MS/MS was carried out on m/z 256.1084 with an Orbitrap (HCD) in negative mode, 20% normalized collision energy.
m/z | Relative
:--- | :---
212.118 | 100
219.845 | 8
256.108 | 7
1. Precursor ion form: [M-H]-
2. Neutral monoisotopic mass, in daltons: 257.1164
3. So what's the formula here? C14H15N3O2
4. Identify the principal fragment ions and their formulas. 212.118 C13H14N3-
5. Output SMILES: Cc1cccc(-c2nnc3n2CC(C(=O)O)CC3)c1
